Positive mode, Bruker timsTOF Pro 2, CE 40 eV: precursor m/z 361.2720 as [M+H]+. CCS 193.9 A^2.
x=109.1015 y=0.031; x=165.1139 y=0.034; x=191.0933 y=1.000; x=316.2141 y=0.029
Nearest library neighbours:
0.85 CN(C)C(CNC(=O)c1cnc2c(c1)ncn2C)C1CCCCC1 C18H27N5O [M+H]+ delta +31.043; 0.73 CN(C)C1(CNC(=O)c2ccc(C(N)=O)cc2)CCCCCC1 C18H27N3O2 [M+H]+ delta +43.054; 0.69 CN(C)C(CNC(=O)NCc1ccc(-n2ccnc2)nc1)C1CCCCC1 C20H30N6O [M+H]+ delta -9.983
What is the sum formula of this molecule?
C19H32N6O
Fragment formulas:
191.0933 C9H11N4O+; 165.1139 C8H13N4+; 109.1015 C8H13+
Groups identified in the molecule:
amide; tertiary amine
Structural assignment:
CC1=C(C(=O)NCC2(N(C)C)CCCCCC2)C(C)n2ncnc2N1C
